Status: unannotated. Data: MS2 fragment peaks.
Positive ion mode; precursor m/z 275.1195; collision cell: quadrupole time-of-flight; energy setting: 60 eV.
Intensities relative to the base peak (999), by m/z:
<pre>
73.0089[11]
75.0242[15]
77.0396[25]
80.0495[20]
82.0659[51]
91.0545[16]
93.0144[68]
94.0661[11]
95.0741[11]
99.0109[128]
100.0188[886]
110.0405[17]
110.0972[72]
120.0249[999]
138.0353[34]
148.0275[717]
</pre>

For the [M+H]+ case the neutral comes to 275.1195 - 1.0073 = 274.1122 Da.
25 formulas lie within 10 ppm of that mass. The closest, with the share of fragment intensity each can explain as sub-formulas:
C8H15FN8S -0.8 ppm, 71%
C15H15FN2O2 +1.7 ppm, 100%
C8H12F2N8O +7.3 ppm, 48%
The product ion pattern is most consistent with C15H15FN2O2 (mass error +1.7 ppm, RDBE 9).
So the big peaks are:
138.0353 C7H5FNO+, loss of C8H11NO
120.0249 C7H3FN+, loss of C8H13NO2
110.0972 C7H12N+, loss of C8H4FNO2
93.0144 C6H2F+, loss of C9H14N2O2
82.0659 C5H8N+, loss of C10H8FNO2
Which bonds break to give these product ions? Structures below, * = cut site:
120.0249 *c1ccc(F)c(C#N)c1
93.0144 *c1ccc(F)c(*)c1
Compound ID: 5-[(3aR,7aR)-octahydrofuro[3,2-b]pyridine-4-carbonyl]-2-fluorobenzonitrile; molecular formula C15H15FN2O2; SMILES N#Cc1cc(C(=O)N2CCCC3OCCC32)ccc1F
